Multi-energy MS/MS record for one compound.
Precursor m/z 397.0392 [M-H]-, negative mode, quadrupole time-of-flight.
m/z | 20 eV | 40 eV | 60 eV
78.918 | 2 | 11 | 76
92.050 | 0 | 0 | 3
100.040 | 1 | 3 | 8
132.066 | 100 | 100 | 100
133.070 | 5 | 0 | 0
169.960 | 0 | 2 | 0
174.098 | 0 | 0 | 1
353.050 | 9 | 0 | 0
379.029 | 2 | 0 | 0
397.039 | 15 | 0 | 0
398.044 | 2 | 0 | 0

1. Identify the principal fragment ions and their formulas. 132.066 C5H10NO3-, 78.918 Br-
2. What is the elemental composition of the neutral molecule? C16H19BrN2O5
3. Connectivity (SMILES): COCCN(CC(=O)O)C(=O)C1CCN(c2ccccc2Br)C1=O
